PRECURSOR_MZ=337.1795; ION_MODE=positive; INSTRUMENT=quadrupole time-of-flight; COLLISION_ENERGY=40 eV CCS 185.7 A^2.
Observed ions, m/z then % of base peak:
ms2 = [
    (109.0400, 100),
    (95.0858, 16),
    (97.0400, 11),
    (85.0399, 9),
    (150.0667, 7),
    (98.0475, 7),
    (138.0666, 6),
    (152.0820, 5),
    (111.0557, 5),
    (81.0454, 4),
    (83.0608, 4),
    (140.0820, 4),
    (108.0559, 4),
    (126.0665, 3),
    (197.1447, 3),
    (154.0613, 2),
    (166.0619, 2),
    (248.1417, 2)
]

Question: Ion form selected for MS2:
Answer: [M+H]+
Question: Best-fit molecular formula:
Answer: C15H21FN6O2
Question: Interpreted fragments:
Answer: 150.0667 C7H8N3O+, 138.0666 C6H8N3O+, 109.0400 C5H5N2O+, 108.0559 C5H6N3+, 97.0400 C4H5N2O+, 95.0858 C7H11+, 85.0399 C3H5N2O+
Question: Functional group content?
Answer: amide
Question: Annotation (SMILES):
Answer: Cc1nnc(Cn2nnc(C(=O)NCC3CCC(F)CC3)c2C)o1
